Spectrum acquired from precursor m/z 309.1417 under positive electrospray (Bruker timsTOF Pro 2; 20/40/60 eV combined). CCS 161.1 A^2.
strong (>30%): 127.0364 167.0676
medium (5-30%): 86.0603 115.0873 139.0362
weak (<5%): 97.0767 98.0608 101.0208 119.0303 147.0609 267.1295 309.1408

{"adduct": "[M+H]+", "neutral_mass": "308.1336", "precursor_ion": "C16H19F2N2O2+", "fragments": "167.0676 C10H9F2+, 139.0362 C8H5F2+, 127.0364 C7H5F2+, 115.0873 C5H11N2O+, 86.0603 C4H8NO+", "formula": "C16H18F2N2O2", "rdbe": "8", "groups": "amide; lactam; benzene ring; aryl fluoride", "smiles": "O=C1CCN(C(=O)C2(c3c(F)cccc3F)CCC2)CCN1", "name": "1-[1-(2,6-difluorophenyl)cyclobutanecarbonyl]-1,4-diazepan-5-one"}
